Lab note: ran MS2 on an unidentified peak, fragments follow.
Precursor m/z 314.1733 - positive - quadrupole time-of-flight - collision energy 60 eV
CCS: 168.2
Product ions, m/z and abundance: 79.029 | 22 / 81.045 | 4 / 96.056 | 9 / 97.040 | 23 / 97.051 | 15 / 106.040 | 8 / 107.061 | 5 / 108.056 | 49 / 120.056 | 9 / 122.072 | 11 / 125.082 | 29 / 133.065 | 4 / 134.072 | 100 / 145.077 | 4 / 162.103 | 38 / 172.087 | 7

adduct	[M+H]+
formula	C15H19N7O
smiles	O=C(C1CCCN(c2ncccn2)C1)N1CCCn2ncnc21
